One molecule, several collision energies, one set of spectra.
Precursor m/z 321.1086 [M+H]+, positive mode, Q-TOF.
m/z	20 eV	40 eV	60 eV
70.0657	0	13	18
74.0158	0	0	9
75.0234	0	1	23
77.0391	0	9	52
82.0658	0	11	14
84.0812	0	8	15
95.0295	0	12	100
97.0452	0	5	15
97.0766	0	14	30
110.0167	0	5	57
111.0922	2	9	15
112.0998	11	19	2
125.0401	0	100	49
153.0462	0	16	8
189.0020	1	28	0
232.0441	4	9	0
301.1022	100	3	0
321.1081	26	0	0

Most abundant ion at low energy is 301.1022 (C13H18FN2O3S+); at high energy it is 95.0295 (C6H4F+).
Q: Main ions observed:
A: 301.1022 C13H18FN2O3S+, 189.0020 C7H6FO3S+, 125.0401 C7H6FO+, 112.0998 C6H12N2+, 111.0922 C6H11N2+, 110.0167 C6H3FO+, 97.0766 C5H9N2+, 97.0452 C6H6F+
Q: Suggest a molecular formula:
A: C13H18F2N2O3S
Q: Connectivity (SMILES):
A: COc1cc(S(=O)(=O)N2CCNCC(C)(F)C2)ccc1F
